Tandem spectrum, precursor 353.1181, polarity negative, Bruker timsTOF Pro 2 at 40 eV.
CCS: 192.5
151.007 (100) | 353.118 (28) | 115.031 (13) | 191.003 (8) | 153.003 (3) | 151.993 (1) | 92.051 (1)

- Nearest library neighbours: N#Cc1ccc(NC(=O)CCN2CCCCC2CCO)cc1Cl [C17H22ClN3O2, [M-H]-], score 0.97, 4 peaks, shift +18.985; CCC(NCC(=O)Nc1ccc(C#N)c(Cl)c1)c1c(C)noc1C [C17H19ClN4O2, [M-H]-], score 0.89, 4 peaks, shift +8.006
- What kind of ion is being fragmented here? [M-H]-
- What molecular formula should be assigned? C19H19ClN4O
- Which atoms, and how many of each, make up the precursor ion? C19H18ClN4O-
- What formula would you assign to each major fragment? 191.003 C9H4ClN2O-, 151.007 C7H4ClN2-, 115.031 C7H3N2-
- Which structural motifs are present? amide, tertiary amine, aniline nitrogen, nitrile, benzene ring, piperazine, aryl chloride
- Structure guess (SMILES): N#Cc1ccc(NC(=O)CN2CCN(c3ccccc3)CC2)cc1Cl
